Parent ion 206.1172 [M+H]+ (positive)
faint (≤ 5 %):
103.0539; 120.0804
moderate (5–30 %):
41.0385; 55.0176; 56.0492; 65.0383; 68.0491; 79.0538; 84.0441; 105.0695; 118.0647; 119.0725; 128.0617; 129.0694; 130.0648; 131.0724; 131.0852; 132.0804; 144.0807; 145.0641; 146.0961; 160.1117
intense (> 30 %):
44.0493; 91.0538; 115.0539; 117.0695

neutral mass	205.1103
formula	C12H15NO2
precursor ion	C12H16NO2+
rdbe	6
groups	carboxylic acid, secondary amine, benzene ring, piperidine
smiles	O=C(O)C1CNCC(c2ccccc2)C1
instrument	Orbitrap ID-X
collision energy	NCE 60%
